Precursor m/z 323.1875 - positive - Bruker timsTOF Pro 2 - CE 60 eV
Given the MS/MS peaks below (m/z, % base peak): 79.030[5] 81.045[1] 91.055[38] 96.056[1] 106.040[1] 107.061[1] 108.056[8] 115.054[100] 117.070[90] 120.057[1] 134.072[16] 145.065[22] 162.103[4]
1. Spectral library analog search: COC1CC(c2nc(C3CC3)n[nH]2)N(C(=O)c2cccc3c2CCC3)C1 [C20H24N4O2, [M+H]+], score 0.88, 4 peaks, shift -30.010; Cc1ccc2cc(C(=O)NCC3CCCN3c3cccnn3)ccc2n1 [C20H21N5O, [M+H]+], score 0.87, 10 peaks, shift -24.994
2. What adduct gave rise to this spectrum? [M+H]+
3. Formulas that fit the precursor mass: C16H31FOS2 (+0.6 ppm), C19H22N4O (+2.7 ppm), C12H19FN10 (+7.5 ppm), C16H26N4OS (-7.8 ppm); 24 CHNOPSFCl formulas within 10 ppm
4. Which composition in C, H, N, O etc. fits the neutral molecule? C19H22N4O
5. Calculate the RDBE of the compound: 11
6. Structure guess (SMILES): O=C(NC1CCCN(c2ncccn2)C1)c1cccc2c1CCC2
